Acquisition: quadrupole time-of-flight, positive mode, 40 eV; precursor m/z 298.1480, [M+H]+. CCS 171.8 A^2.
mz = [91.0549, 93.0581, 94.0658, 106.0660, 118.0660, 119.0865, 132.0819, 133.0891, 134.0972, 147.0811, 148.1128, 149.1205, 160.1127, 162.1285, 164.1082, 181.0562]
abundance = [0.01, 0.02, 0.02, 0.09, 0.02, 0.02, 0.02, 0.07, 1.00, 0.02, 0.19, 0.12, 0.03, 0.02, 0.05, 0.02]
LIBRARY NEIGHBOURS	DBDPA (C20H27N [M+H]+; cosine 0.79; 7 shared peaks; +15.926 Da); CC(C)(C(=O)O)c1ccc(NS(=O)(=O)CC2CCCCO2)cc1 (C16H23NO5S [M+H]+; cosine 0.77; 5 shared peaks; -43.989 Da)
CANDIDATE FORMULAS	C8H23N7OS2 (+0.6 ppm), C15H23NO3S (+2.9 ppm), C12H21F2NO5 (+6.5 ppm), C8H20FN7O2S (+8.1 ppm), C10H21F2N5OS (-9.3 ppm); 19 CHNOPSFCl formulas within 10 ppm
FORMULA	C15H23NO3S
GROUPS	aniline nitrogen, sulfonamide, benzene ring
SMILES	CC(C)(C)c1ccc(NS(=O)(=O)CC2CCCO2)cc1
NAME	N-(4-tert-butylphenyl)-1-(oxolan-2-yl)methanesulfonamide
